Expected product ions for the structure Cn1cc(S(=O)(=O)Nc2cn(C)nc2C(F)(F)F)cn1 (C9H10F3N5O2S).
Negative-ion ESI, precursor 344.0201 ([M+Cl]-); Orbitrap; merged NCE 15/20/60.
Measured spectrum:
308.044: 100 C9H9F3N5O2S-
145.007: 16 C4H5N2O2S-
81.045: 9 C4H5N2-
63.962: 3 O2S-
61.970: 2 NOS-
293.020: 2 C8H6F3N5O2S-
